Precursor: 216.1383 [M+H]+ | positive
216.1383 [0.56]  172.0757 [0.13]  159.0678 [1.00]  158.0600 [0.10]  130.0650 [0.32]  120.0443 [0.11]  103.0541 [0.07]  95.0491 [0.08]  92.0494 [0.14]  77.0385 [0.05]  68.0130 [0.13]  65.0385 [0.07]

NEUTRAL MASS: 215.1310
FORMULA: C14H17NO
FRAGMENTS: 172.0757 C11H10NO+, 159.0678 C10H9NO+, 130.0650 C9H8N+
RDBE: 7
NAME: 2-Pentyl-1H-quinolin-4-one
SMILES: CCCCCc1cc(=O)c2ccccc2[nH]1
INSTRUMENT: Orbitrap ID-X, MSn scans merged into one pseudo-MS2
COLLISION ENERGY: stepped or merged NCE 20/40/60
